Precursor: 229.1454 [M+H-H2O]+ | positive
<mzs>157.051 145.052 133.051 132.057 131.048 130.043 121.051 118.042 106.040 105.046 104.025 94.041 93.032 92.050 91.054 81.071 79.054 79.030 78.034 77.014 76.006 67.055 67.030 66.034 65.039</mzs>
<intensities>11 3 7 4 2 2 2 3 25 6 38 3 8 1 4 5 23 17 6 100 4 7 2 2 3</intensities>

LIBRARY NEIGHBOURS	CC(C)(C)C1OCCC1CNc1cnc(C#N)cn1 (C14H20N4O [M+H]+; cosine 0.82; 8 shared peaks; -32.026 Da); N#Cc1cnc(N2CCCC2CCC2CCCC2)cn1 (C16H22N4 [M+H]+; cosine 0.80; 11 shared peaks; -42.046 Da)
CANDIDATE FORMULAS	C10H19FN4O2 (-2.1 ppm), C13H18N4O (+2.5 ppm), C13H26S2 (+4.5 ppm), C12H23ClN2O (-4.9 ppm); 7 CHNOPSFCl formulas within 10 ppm
FORMULA	C13H18N4O
SMILES	CC(C)C(O)C1(CNc2cnc(C#N)cn2)CC1
INSTRUMENT	Bruker timsTOF Pro 2
COLLISION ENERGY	60 eV
CCS	155.0
